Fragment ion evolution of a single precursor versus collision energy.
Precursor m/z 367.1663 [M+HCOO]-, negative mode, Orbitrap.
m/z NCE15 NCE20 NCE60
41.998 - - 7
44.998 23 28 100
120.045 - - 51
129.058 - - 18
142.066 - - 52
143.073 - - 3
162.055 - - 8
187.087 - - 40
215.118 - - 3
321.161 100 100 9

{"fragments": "321.161 C20H21N2O2-; 187.087 C11H11N2O-; 142.066 C10H8N-; 129.058 C9H7N-; 120.045 C7H6NO-", "formula": "C20H22N2O2", "smiles": "CCOc1ccc(CNC(=O)CCc2cccc3[nH]ccc23)cc1", "name": "N-[(4-ETHOXYPHENYL)METHYL]-3-(1H-INDOL-4-YL)PROPANAMIDE"}
